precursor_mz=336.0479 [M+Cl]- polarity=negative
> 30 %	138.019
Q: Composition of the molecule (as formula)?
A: C12H15NO8
Q: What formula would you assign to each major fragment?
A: 138.019 C6H4NO3-
Q: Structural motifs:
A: alcohol; nitro; glycoside; benzene ring
Q: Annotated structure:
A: OCC1OC(Oc2ccccc2[N+](=O)[O-])C(O)C(O)C1O
Q: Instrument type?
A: Orbitrap ID-X
Q: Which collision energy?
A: NCE 15%
